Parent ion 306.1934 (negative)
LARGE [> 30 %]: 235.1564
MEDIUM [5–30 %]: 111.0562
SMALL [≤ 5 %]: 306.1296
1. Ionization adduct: [M-H]-
2. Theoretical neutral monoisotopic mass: 307.2008
3. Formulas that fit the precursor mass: C15H25N5O2 (-0.5 ppm), C15H33NOS2 (+1.0 ppm), C14H29NO6 (+3.9 ppm); 5 CHNOPSFCl formulas within 5 ppm
4. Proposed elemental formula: C15H25N5O2
5. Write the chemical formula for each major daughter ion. 235.1564 C12H19N4O-; 111.0562 C5H7N2O-
6. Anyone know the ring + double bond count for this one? 6
7. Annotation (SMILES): CCNC(=O)N1CCC(NC(=O)c2cc(C(C)C)nn2C)C1
8. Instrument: Orbitrap ID-X
9. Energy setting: NCE 20
